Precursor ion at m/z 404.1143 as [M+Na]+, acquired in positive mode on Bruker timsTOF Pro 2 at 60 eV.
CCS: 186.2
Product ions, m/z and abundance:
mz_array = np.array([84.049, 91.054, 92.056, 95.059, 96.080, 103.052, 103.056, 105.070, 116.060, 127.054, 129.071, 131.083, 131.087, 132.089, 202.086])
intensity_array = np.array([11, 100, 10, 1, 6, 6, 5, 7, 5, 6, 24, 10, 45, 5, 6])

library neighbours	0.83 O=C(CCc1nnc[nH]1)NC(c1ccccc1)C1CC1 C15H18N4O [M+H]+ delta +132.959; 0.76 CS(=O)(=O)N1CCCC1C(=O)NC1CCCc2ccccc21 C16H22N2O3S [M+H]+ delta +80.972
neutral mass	381.1244
formula	C21H20ClN3O2
fragments	131.087 C10H11+; 129.071 C10H9+; 105.070 C8H9+; 96.080 C6H10N+; 91.054 C7H7+
rdbe	13
smiles	O=C(CCc1nc(-c2ccc(Cl)cc2)no1)N1CCC1Cc1ccccc1
name	1-(2-benzylazetidin-1-yl)-3-[3-(4-chlorophenyl)-1,2,4-oxadiazol-5-yl]propan-1-one
